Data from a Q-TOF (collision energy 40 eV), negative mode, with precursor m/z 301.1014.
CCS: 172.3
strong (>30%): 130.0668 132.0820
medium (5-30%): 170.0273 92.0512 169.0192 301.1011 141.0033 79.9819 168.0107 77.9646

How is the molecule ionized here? [M-H]-
Q: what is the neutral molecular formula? C16H18N2O2S
2D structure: Cc1cccc2c1N(Cc1ccccc1S(N)(=O)=O)CC2
